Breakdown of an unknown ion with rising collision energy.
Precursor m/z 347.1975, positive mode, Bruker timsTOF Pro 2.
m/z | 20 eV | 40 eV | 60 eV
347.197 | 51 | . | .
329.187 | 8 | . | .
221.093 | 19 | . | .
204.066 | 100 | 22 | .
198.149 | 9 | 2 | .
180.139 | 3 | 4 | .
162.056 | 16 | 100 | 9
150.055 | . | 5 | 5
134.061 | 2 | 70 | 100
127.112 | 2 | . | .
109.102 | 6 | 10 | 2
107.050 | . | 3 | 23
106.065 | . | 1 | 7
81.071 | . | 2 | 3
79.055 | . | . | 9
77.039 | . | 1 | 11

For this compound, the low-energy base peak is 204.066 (C11H10NO3+) and the high-energy base peak is 134.061 (C8H8NO+).
1. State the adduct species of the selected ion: [M+H]+
2. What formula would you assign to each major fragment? 221.093 C11H13N2O3+, 204.066 C11H10NO3+, 162.056 C9H8NO2+, 134.061 C8H8NO+, 107.050 C7H7O+, 77.039 C6H5+
3. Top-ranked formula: C19H26N2O4
4. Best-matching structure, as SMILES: CC(C)C1CC(NC(=O)CCN2C(=O)COc3ccccc32)CCO1
